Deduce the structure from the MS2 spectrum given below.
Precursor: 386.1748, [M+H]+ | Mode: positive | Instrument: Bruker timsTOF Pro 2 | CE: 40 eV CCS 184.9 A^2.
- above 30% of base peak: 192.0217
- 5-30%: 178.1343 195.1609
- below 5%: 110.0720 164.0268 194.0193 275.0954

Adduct [M+H]+ -> M = 386.1748 - 1.0073 = 385.1675 Da
Formula: C20H24ClN5O, +1.5 ppm, RDBE 11 (one of 82 candidates at 10 ppm).
Formulas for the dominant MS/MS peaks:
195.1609 C10H19N4+, loss of C10H6ClNO
192.0217 C10H7ClNO+, loss of C10H18N4
178.1343 C10H16N3+, loss of C10H9ClN2O
Fragment-to-structure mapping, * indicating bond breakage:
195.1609 *NC1CCCN(c2cc(C)nn2C)C1
192.0217 *C(=O)c1c(C)[nH]c2ccc(Cl)cc12
178.1343 *C1CCCN(c2cc(C)nn2C)C1
The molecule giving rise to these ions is Cc1cc(N2CCCC(NC(=O)c3c(C)[nH]c4ccc(Cl)cc34)C2)n(C)n1 (C20H24ClN5O).
